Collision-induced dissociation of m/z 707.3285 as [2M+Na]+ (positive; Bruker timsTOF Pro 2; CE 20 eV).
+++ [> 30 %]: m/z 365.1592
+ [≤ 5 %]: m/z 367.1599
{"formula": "C18H22N4O3", "fragments": "365.1592 C18H22N4NaO3+"}
